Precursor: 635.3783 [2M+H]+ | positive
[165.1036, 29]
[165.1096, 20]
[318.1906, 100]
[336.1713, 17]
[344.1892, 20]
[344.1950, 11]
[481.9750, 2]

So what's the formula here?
C16H23N5O2
Major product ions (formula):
318.1906 C16H24N5O2+, 165.1036 C9H13N2O+
In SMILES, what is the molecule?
Cc1noc(C2CCN(C(=O)c3cn(C)nc3C(C)(C)C)C2)n1
Instrument:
Bruker timsTOF Pro 2
Collision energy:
40 eV
Collision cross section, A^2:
252.9
